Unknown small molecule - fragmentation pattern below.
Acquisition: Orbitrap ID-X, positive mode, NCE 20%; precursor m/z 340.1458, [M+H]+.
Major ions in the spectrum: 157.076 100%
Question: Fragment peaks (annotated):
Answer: 157.076 C10H9N2+
Question: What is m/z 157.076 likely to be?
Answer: C10H9N2+
Question: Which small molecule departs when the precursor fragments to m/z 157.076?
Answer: C9H10FNO2
Question: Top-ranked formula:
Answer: C19H18FN3O2
Question: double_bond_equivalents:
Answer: 12
Question: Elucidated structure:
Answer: O(C)c1cccc(C(=O)N(C)Cc2ccn(-c3ccccc3)n2)c1F
